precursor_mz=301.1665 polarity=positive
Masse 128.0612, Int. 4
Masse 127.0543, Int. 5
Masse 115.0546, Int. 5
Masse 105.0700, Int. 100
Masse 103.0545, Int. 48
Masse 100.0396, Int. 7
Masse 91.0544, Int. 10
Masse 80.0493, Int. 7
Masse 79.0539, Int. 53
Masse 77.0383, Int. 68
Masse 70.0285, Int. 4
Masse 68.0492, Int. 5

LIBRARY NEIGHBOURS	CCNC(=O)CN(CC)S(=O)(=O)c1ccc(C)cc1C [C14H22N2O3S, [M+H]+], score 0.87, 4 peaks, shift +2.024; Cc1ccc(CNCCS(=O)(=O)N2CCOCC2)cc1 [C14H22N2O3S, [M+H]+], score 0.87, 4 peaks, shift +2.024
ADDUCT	[M+H]+
FORMULA	C16H20N4O2
SMILES	COC1CCN(C(=O)c2cn(CCc3ccccc3)nn2)C1
INSTRUMENT	Bruker timsTOF Pro 2
COLLISION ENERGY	60 eV
CCS	166.5
